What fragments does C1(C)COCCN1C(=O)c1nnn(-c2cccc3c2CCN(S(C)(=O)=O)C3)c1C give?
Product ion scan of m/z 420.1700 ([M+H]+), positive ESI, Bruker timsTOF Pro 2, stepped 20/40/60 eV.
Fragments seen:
# peak_mz,rel_int,label
420.170,100,C19H26N5O4S+
184.087,50,C11H10N3+
144.081,49,
392.165,42,
291.089,37,
213.104,29,
293.097,27,
251.086,20,
183.093,18,C12H11N2+
185.095,15,
186.095,13,
199.089,10,
364.170,9,
156.079,9,
319.087,8,C14H15N4O3S+
171.094,8,
CCS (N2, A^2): 198.2
